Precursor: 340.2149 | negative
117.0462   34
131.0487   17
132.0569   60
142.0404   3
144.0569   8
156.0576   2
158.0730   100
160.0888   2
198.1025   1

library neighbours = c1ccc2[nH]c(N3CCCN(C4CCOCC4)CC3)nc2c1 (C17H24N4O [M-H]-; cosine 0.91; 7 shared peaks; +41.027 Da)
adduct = [M-H]-
formula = C19H27N5O
smiles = C1CN(C(=O)C2(N(C)C)CCC2)CCN(c2nc3ccccc3[nH]2)C1
instrument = Bruker timsTOF Pro 2
collision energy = 60 eV
ccs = 185.1
